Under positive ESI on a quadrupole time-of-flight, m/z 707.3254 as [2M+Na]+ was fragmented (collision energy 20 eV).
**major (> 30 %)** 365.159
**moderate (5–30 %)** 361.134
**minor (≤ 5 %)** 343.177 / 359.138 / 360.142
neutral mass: 342.1692
formula: C18H22N4O3
fragments: 365.159 C18H22N4NaO3+
